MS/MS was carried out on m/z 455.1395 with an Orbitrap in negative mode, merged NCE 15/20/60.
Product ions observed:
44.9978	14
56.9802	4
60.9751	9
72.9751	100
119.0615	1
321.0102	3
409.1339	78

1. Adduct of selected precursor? [M+HCOO]-
2. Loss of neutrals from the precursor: CH2O2 (formic acid from the adduct) to 409.1339
3. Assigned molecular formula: C21H22N4O3S
4. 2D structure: O=C(Nc1cccc(C(=O)N2CCN(c3ccccn3)CC2)c1)C1=CSCCO1
5. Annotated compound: N-{3-[4-(PYRIDIN-2-YL)PIPERAZINE-1-CARBONYL]PHENYL}-5,6-DIHYDRO-1,4-OXATHIINE-2-CARBOXAMIDE
